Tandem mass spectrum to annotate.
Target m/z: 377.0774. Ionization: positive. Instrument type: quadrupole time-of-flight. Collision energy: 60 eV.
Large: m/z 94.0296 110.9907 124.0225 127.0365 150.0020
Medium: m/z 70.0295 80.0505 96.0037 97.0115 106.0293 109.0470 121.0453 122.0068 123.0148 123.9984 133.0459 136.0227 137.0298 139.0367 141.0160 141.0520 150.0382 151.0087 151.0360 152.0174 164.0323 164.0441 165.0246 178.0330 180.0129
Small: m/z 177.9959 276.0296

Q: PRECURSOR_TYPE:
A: [M+H]+
Q: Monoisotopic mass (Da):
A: 376.0693
Q: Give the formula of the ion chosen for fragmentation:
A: C18H15F2N2O3S+
Q: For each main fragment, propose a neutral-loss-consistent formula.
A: 164.0441 C10H6F2+, 164.0323 C9H4F2N+, 151.0360 C9H5F2+, 141.0520 C8H7F2+, 139.0367 C8H5F2+, 127.0365 C7H5F2+, 121.0453 C8H6F+, 70.0295 C3H4NO+
Q: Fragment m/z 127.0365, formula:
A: C7H5F2+
Q: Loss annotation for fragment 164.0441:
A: C8H9N2O3S
Q: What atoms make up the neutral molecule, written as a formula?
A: C18H14F2N2O3S
Q: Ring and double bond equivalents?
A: 12
Q: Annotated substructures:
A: amide; benzene ring; morpholine; furan; thiazole; aryl fluoride
Q: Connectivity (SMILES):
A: O=C(c1cnc(-c2ccco2)s1)N1CCOC(c2ccc(F)cc2F)C1
